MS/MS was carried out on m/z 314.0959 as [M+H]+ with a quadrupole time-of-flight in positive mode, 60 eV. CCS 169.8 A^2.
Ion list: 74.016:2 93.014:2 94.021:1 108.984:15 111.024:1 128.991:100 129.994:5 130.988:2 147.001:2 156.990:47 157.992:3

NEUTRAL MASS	313.0881
PRECURSOR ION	C15H18ClFNO3+
FRAGMENTS	128.991 C6H3ClF+; 108.984 C6H2Cl+
FORMULA	C15H17ClFNO3
GROUPS	carboxylic acid, amide, benzene ring, aryl fluoride, aryl chloride
SMILES	O=C(O)CC1CCCN(C(=O)c2cc(F)cc(Cl)c2)CC1
